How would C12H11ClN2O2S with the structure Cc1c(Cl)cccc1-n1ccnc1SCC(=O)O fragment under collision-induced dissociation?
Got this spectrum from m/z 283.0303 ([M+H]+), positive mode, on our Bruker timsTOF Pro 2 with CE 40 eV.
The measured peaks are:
# BIG PEAKS, over 30%
143.0736,156.0691 [C10H8N2+],164.0272,169.0771,178.0426,188.0413 [C10H8N2S+],191.0378 [C10H8ClN2+],202.0566 [C11H10N2S+]
Ion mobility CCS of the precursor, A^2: 158.6
